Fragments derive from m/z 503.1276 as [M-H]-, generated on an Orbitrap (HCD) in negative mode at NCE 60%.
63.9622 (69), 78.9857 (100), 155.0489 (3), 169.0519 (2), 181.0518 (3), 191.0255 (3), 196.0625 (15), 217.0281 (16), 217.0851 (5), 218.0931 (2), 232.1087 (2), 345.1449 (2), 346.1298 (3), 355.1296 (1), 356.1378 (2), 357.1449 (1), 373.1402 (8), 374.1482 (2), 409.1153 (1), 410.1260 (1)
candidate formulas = C22H25ClN6O4S (+0.4 ppm), C20H21F5N6O2S (-3.6 ppm), C22H28Cl2F2N4OS (+3.9 ppm); 263 CHNOPSFCl formulas within 5 ppm
formula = C22H25ClN6O4S
class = Morpholines
smiles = COc1cc(N2CCOCC2)ccc1Nc1ncc(Cl)c(Nc2ccccc2NS(C)(=O)=O)n1
